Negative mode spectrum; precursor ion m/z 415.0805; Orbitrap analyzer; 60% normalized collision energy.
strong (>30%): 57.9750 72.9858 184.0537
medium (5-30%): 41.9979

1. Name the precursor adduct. [M+Cl]-
2. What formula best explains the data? C17H18F2N4O2S
3. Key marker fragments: 41.9979 = cyanate
4. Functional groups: urea; benzene ring; aryl fluoride
5. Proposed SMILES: O1CCC(c2nnc(NC(=O)NC3CC3c3c(F)cccc3F)s2)CC1
